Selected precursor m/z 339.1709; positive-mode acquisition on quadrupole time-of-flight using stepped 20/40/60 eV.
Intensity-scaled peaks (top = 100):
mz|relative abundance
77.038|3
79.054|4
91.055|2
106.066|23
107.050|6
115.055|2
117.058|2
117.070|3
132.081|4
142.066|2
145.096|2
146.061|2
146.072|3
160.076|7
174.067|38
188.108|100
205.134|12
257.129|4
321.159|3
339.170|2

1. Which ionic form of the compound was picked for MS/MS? [M+H]+
2. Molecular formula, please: C20H22N2O3
3. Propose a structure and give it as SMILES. c1cc(CNC(=O)Cc2ccccc2O)cc(NC(=O)C2CCC2)c1
